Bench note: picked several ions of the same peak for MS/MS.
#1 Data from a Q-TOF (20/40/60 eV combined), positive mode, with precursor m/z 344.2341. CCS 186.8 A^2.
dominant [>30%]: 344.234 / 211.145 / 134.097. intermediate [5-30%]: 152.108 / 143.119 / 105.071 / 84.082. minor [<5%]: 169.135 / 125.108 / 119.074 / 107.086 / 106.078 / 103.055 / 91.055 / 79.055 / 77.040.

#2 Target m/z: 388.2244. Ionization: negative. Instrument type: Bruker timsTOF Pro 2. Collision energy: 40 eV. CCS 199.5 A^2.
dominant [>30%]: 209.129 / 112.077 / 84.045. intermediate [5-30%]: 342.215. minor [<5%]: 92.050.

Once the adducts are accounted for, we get 343.2268 from 344.2341 as [M+H]+, 343.2262 from 388.2244 as [M+HCOO]-.
What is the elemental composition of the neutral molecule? C20H29N3O2. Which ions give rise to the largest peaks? from the [M+H]+ precursor, 211.145 C11H19N2O2+; 143.119 C7H15N2O+; 134.097 C9H12N+; 105.071 C8H9+; 84.082 C5H10N+. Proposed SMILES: Cc1cc(C)cc(NCCC(=O)NC2CCN(C(=O)C3CC3)CC2)c1. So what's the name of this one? N-(1-cyclopropanecarbonylpiperidin-4-yl)-3-[(3,5-dimethylphenyl)amino]propanamide.
